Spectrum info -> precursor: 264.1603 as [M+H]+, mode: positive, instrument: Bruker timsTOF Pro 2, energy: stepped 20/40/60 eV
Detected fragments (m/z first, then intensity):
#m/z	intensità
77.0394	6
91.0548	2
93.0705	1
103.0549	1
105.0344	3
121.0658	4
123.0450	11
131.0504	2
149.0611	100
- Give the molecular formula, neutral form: C15H21NO3
- Groups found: alcohol; secondary amine; benzene ring
- Inferred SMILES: OC1CCCCC1NCc1ccc2c(c1)OCCO2
